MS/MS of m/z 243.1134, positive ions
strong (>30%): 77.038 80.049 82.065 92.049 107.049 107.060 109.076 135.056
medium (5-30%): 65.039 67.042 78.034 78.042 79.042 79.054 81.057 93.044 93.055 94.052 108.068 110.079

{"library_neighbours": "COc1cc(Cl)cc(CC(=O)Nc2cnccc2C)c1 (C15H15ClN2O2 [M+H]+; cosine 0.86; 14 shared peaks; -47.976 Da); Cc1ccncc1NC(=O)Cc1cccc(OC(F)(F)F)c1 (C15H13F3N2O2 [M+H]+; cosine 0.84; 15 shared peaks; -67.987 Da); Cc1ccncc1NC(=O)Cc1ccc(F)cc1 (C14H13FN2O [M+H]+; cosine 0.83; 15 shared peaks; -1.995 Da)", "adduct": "[M+H]+", "neutral_mass": "242.1055", "formula": "C14H14N2O2", "groups": "amide; phenol; benzene ring; pyridine", "smiles": "Cc1ccncc1NC(=O)Cc1cccc(O)c1", "instrument": "Bruker timsTOF Pro 2", "collision_energy": "60 eV", "ccs": "156.5"}
